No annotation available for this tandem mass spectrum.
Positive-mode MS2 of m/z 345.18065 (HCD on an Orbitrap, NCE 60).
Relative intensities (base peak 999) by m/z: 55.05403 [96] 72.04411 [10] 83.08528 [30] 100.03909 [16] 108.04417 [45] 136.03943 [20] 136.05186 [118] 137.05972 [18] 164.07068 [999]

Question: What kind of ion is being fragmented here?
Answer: [M+H]+
Question: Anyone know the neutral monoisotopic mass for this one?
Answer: 344.1736
Question: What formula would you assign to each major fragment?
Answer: 164.07068 C9H10NO2+, 136.05186 C8H8O2+, 108.04417 C6H6NO+, 55.05403 C4H7+
Question: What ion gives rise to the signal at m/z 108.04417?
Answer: C6H6NO+
Question: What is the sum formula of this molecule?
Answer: C19H24N2O4
Question: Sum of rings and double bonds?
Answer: 9
Question: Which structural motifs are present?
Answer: amide, lactam, benzene ring
Question: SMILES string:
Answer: C1(C(=O)NC(C)C2CCC2)CC(=O)N(c2ccc3c(c2)OCCO3)C1
